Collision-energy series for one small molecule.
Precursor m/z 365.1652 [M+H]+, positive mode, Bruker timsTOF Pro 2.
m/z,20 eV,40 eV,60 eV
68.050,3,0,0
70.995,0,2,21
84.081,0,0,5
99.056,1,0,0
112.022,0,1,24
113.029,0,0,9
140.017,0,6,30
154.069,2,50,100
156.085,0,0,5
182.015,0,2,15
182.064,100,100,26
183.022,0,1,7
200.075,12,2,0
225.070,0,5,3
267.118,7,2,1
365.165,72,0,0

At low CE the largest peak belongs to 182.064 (C9H12NOS+); by high CE, 154.069 (C8H12NS+) is largest.
What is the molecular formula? C17H24N4O3S
SMILES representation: CCc1nnc(C2CC(O)CN2C(=O)c2sc(CC(C)C)nc2C)o1
